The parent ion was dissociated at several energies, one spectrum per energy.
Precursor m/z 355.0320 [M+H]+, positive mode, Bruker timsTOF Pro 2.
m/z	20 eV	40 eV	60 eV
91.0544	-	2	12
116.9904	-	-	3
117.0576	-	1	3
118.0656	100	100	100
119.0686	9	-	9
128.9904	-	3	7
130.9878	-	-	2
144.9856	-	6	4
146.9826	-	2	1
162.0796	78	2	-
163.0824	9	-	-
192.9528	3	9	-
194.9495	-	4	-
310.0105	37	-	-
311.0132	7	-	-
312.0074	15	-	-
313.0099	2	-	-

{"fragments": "310.0105 C14H10ClFNO2S+, 118.0656 C8H8N+, 91.0544 C7H7+", "formula": "C15H12ClFN2O3S", "smiles": "NC(=O)C1Cc2ccccc2N1S(=O)(=O)c1ccc(Cl)cc1F"}
